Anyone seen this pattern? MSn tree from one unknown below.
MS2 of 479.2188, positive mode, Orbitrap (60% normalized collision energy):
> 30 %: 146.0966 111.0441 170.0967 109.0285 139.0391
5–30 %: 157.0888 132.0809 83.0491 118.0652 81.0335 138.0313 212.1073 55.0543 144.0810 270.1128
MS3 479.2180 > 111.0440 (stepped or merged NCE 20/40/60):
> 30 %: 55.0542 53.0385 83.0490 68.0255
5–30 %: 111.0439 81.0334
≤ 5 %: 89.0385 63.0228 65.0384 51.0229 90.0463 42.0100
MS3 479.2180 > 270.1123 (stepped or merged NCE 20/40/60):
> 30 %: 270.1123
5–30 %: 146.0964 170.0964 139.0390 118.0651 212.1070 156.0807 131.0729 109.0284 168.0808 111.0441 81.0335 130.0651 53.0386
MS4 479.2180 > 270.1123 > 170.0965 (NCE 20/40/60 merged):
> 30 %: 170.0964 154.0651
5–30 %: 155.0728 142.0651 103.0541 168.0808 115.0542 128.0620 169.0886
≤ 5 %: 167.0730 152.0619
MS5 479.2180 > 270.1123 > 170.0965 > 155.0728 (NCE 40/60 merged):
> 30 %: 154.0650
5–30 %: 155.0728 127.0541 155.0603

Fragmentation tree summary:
C27H31N2O6+ -(C21H24N2O4)-> C6H7O2+
C27H31N2O6+ -(C11H15NO3)-> C16H16NO3+ -(C4H4O3)-> C12H12N+ -(CH3)-> C11H9N+
Anyone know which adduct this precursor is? [M+H]+. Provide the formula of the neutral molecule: C27H30N2O6. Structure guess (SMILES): COc1ccc(CCNC(=O)COc2coc(CN3c4ccccc4CC3C)cc2=O)cc1OC.
